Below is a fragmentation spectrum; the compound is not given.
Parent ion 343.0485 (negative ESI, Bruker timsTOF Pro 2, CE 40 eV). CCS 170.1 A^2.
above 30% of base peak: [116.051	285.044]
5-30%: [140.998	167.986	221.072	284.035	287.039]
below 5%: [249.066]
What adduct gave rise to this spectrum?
[M-H]-
Which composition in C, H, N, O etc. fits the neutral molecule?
C17H13ClN2O4
Structure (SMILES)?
c1cc(NC(=O)c2ccc(CC#N)cc2)cc(Cl)c1OCC(=O)O
